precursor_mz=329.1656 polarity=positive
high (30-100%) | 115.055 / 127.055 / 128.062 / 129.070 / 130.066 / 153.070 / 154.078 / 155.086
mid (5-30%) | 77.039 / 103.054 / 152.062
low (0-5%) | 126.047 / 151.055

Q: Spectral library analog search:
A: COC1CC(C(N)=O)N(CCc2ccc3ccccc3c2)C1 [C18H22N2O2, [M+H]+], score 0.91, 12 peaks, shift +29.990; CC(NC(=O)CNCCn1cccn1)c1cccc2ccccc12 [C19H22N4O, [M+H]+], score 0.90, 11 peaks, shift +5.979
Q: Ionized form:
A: [M+H]+
Q: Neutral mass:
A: 328.1576
Q: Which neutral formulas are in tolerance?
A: C10H23F2N6O2P (-1.5 ppm), C22H20N2O (+2.3 ppm), C11H20N8O4 (-7.4 ppm), C11H22F2N4O5 (+7.6 ppm), C14H27ClF2N2S (+9.7 ppm); 42 CHNOPSFCl formulas within 10 ppm
Q: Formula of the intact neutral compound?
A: C22H20N2O
Q: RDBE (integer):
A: 14
Q: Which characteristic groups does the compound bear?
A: amide, benzene ring, indole
Q: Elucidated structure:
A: CC(NC(=O)Cc1c[nH]c2ccccc12)c1ccc2ccccc2c1
Q: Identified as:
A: 2-(1H-indol-3-yl)-N-[1-(naphthalen-2-yl)ethyl]acetamide
Q: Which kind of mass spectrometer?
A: Bruker timsTOF Pro 2
Q: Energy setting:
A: 60 eV
Q: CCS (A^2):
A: 182.2
